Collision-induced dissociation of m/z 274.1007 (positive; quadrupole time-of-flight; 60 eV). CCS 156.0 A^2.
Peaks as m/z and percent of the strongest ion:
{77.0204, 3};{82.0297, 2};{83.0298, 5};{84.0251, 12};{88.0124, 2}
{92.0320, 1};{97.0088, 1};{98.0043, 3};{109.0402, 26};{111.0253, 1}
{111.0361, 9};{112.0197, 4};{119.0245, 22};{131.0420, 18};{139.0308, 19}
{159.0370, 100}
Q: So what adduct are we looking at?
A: [M+H]+
Q: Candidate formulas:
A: C14H15N3OS (-0.6 ppm), C11H13F2N3O3 (+3.4 ppm), C15H16NO2P (+5.7 ppm), C11H13F6N (-6.6 ppm), C14H12FN3O2 (+7.6 ppm); 27 CHNOPSFCl formulas within 10 ppm
Q: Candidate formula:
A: C11H13F2N3O3
Q: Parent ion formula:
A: C11H14F2N3O3+
Q: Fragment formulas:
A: 159.0370 C6H5F2N2O+; 139.0308 C6H4FN2O+; 131.0420 C5H5F2N2+; 119.0245 C6H3N2O+; 109.0402 C5H5N2O+
Q: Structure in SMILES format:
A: Cn1ncc(C(=O)NCC2(C(=O)O)CC2)c1C(F)F
Q: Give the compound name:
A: 1-({[5-(difluoromethyl)-1-methyl-1H-pyrazol-4-yl]formamido}methyl)cyclopropane-1-carboxylic acid
